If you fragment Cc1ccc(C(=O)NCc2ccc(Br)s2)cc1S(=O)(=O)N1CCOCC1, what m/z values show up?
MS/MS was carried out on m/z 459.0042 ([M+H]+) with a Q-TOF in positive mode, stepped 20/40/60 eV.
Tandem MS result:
**Minor, up to 5%** 91.0541; 151.9943; 269.0575
**Moderate, 5 to 30%** 96.0032; 119.0493; 135.0450; 183.0124; 297.0904
**Major, over 30%** 174.9215; 268.0644
CCS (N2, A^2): 202.1
